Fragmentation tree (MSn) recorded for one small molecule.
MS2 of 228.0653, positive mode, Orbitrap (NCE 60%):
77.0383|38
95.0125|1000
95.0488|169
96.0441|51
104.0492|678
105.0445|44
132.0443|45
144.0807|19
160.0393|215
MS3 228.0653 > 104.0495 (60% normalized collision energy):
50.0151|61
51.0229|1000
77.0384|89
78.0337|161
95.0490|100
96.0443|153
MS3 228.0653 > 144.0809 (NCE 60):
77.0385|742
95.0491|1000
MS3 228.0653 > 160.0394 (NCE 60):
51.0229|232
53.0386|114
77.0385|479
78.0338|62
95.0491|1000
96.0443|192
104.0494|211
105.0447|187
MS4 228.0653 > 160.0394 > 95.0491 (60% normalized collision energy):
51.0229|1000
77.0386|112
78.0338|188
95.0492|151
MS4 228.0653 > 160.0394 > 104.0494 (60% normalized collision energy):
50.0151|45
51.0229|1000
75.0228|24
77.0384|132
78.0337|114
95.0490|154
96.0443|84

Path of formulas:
C13H10NO3+ -(C6H4O3)-> C7H6N+
C13H10NO3+ -(C3O3)-> C10H10N+
C13H10NO3+ -(C4H4O)-> C9H6NO2+ -(C2O2)-> C7H6N+
1. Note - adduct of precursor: [M+H-H2O]+
2. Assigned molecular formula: C13H11NO4
3. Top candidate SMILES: Cc1cccc(C(=O)O)c1NC(=O)c1ccco1
4. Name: 2-(furan-2-amido)-3-methylbenzoic acid
